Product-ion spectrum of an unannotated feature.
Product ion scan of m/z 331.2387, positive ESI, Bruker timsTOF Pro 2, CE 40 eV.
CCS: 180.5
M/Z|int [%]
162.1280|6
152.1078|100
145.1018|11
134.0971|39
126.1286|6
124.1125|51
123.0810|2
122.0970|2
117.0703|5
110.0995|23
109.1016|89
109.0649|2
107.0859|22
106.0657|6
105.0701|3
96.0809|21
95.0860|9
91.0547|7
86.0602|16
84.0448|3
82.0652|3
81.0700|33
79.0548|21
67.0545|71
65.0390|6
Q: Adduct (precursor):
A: [M+H]+
Q: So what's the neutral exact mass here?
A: 330.2307
Q: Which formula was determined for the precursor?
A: C20H31N2O2+
Q: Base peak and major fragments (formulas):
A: 152.1078 C9H14NO+, 134.0971 C9H12N+, 124.1125 C8H14N+, 109.1016 C8H13+, 67.0545 C5H7+
Q: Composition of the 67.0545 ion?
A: C5H7+
Q: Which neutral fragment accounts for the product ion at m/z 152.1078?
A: C11H17NO
Q: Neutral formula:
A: C20H30N2O2
Q: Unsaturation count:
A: 7
Q: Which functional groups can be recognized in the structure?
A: alcohol; urea; benzene ring; pyrrolidine
Q: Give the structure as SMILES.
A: C1CCN(C(=O)NCC(CC(C)O)c2ccccc2)C1C1CCC1
